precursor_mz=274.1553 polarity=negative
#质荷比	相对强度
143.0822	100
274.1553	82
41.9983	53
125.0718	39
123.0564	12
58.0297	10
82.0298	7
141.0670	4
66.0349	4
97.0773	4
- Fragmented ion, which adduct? [M-H]-
- Which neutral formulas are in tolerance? C10H22ClN7 (+0.2 ppm), C10H21F4N3O (+1.8 ppm), C8H18FN9O (+2.7 ppm), C15H21N3O2 (-2.9 ppm)
- Best-fit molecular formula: C15H21N3O2
- Diagnostic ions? 41.9983 = cyanate
- Structure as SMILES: O=C(CC1CNCC1O)NCc1cncc2c1CCC2
- Which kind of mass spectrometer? Orbitrap ID-X, MSn scans merged into one pseudo-MS2
- Energy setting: stepped or merged NCE 20/30/40/60
